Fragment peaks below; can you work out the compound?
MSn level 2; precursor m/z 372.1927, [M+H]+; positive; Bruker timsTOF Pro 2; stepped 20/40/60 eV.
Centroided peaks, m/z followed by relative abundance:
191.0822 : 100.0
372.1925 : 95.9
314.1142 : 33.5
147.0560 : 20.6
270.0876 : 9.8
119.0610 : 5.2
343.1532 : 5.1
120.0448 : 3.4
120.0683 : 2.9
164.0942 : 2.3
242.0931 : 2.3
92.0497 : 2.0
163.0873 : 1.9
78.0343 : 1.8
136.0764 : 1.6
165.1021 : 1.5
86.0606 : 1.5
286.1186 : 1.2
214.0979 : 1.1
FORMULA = C20H25N3O4
SMILES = CCOc1ccc(OCC)c(NC(=O)c2ccc(N3CCOCC3)nc2)c1
